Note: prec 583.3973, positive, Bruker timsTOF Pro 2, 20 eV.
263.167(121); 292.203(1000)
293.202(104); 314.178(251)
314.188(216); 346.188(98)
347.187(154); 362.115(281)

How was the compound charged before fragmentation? [2M+H]+. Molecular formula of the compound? C16H25N3O2. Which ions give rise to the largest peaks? 292.203 C16H26N3O2+.
